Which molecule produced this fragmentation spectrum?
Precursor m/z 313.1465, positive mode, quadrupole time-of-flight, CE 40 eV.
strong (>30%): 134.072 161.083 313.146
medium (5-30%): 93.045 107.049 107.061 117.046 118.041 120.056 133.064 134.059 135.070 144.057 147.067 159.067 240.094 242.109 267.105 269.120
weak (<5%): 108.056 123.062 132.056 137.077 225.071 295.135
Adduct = [M+H]+
Precursor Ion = C17H18FN4O+
Fragments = 269.120 C15H14FN4+, 267.105 C15H12FN4+, 133.064 C9H9O+, 123.062 C8H8F+
Formula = C17H17FN4O
Rdbe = 11
Groups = aniline nitrogen, benzene ring, morpholine, pyrimidine, aryl fluoride
Smiles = Cc1cc(C2CN(c3ncnc4[nH]ccc34)CCO2)ccc1F
